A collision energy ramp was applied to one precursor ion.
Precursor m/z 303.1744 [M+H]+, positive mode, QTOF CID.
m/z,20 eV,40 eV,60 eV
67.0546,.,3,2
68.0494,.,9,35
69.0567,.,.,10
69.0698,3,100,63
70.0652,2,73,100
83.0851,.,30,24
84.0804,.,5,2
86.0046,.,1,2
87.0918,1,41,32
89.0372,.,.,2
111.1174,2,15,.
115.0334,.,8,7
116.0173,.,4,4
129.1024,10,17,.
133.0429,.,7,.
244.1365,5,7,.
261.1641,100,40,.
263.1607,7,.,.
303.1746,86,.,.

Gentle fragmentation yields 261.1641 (C12H25N2O2S+) as the main ion, while stronger fragmentation makes 70.0652 (C4H8N+) the main ion.
Annotate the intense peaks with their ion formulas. 261.1641 C12H25N2O2S+, 129.1024 C6H13N2O+, 111.1174 C8H15+, 87.0918 C4H11N2+, 83.0851 C6H11+, 70.0652 C4H8N+, 69.0698 C5H9+, 68.0494 C4H6N+. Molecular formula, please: C14H26N2O3S. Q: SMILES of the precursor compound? C1C(NC(C)=O)CCN1S(=O)(=O)CCC1CCCCC1.
